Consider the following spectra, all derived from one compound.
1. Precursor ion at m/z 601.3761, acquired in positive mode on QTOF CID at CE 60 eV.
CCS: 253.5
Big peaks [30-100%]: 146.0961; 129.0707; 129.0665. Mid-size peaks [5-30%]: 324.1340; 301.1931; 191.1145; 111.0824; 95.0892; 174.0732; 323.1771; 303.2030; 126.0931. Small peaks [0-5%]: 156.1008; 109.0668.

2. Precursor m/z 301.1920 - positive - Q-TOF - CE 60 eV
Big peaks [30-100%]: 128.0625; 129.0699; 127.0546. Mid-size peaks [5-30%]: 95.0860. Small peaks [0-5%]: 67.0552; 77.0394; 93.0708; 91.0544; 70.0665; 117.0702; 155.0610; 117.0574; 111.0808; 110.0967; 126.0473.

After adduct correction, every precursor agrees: 300.1844 from 601.3761 as [2M+H]+; 300.1847 from 301.1920 as [M+H]+.
What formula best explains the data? C18H24N2O2. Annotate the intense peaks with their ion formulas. from the [M+H]+ precursor, 129.0699 C10H9+, 128.0625 C10H8+, 127.0546 C10H7+, 95.0860 C7H11+, 67.0552 C5H7+. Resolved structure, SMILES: O=C(NCCC1CCCCO1)NC1C2Cc3ccccc3C21.
